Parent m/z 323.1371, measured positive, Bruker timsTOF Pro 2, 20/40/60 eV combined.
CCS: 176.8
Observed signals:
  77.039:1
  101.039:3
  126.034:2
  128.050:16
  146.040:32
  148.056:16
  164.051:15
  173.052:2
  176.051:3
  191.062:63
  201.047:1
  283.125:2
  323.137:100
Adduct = [M+H]+
Neutral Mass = 322.1293
Formula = C17H17F3N2O
Groups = amide, benzene ring, pyridine, aryl fluoride
Smiles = O=C(NC1(C(F)F)CCCCC1)c1cnc2c(F)cccc2c1
